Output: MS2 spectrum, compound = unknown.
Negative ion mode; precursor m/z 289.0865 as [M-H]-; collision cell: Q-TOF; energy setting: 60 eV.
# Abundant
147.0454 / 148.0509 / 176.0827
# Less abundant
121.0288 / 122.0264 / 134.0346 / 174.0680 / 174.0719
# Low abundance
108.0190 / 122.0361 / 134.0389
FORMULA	C14H15ClN4O
SMILES	O=C(Nc1cc(C2CCCC2)[nH]n1)c1cc(Cl)ccn1
